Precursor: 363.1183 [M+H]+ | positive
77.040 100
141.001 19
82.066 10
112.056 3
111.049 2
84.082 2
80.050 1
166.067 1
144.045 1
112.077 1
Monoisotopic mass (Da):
362.1100
Formulas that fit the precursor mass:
C18H17ClF2N4 (+0.1 ppm), C18H19FN2O3S (+2.7 ppm), C19H20FO4P (+7.5 ppm); 116 CHNOPSFCl formulas within 10 ppm
Molecular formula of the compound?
C18H19FN2O3S
Annotated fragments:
82.066 C5H8N+
Groups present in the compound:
amide; sulfonamide; benzene ring; piperidine; aryl fluoride
Compound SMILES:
O=C(Nc1ccccc1F)C1CCN(S(=O)(=O)c2ccccc2)CC1
Instrument:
Bruker timsTOF Pro 2
Collision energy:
60 eV
Collision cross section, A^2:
179.2
